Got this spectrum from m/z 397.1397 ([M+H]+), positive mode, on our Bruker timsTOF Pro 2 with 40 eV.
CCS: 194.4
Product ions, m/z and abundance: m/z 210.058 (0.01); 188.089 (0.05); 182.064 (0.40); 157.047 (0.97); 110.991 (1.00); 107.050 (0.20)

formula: C19H22F2N2O3S
groups: amide; benzene ring; thiophene
smiles: CC(C)C(NC(=O)c1cccs1)C(=O)N(C)Cc1ccc(OC(F)F)cc1
name: N-{[4-(difluoromethoxy)phenyl]methyl}-N,3-dimethyl-2-[(thiophen-2-yl)formamido]butanamide
